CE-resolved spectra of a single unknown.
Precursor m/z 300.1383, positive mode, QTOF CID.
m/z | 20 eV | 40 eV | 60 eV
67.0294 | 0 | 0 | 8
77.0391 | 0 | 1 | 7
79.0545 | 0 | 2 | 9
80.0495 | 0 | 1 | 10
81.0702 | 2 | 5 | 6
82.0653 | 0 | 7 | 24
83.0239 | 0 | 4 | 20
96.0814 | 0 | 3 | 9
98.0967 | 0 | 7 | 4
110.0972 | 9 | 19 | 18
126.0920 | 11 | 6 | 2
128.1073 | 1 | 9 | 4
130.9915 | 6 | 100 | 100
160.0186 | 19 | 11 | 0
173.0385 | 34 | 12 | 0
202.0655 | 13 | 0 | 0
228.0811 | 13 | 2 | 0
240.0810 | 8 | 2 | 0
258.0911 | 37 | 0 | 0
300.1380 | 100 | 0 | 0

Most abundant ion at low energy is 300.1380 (C13H22N3O3S+); at high energy it is 130.9915 (C3H3N2O2S+).
Question: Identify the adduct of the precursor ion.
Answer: [M+H]+
Question: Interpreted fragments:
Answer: 258.0911 C10H16N3O3S+, 228.0811 C9H14N3O2S+, 202.0655 C7H12N3O2S+, 173.0385 C6H9N2O2S+, 130.9915 C3H3N2O2S+, 126.0920 C7H12NO+, 110.0972 C7H12N+, 82.0653 C5H8N+
Question: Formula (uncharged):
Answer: C13H21N3O3S
Question: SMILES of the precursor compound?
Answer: C(C)(C)n1cc(S(=O)(=O)N2CCC3(CCOC3)C2)cn1
Question: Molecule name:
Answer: 7-{[1-(propan-2-yl)-1H-pyrazol-4-yl]sulfonyl}-2-oxa-7-azaspiro[4.4]nonane
